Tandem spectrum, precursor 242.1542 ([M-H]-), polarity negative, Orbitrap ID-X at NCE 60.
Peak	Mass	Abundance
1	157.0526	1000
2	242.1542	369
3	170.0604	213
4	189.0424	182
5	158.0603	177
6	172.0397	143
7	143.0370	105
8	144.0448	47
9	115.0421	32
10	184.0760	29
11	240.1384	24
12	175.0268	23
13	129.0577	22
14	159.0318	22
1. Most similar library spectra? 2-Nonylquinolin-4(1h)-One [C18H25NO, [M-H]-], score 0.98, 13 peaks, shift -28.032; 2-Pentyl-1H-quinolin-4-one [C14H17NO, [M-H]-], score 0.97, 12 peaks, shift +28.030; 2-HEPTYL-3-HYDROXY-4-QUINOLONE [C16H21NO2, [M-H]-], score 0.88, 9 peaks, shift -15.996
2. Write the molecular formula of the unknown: C16H21NO
3. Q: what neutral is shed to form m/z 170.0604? C5H12
4. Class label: Quinolines and derivatives
5. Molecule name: 2-heptylquinolin-4(1H)-one
6. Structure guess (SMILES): CCCCCCCc1cc(=O)c2ccccc2[nH]1
